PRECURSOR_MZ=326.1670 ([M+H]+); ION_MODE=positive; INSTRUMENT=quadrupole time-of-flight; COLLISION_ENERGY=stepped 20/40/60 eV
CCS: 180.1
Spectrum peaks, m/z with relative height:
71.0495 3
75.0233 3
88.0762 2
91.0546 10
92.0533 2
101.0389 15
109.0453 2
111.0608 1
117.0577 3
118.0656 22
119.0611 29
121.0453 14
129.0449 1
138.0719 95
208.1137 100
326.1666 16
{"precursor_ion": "C19H21FN3O+", "fragments": "208.1137 C12H15FNO+, 138.0719 C8H9FN+, 121.0453 C8H6F+, 118.0656 C8H8N+, 101.0389 C8H5+, 91.0546 C7H7+", "diagnostic_ions": "91.0546 = benzyl/tropylium", "formula": "C19H20FN3O", "rdbe": "11", "smiles": "CCCC(=O)NC(Cn1cnc2ccccc21)c1ccc(F)cc1"}
